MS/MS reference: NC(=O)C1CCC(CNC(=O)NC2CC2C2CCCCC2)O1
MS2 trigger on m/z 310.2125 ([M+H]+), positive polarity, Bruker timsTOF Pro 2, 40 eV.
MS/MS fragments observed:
MZ <- c(67.055, 81.070, 82.029, 82.065, 83.050, 98.060, 100.077, 123.118, 126.055, 128.071, 140.144, 145.098)
intensity <- c(95, 553, 244, 148, 210, 682, 249, 182, 999, 672, 242, 203)
ann <- c("C5H7+", "C6H9+", "C4H4NO+", "C5H8N+", "C5H7O+", "C5H8NO+", "C5H10NO+", "C9H15+", "C6H8NO2+", "C6H10NO2+", "C9H18N+", "C6H13N2O2+")
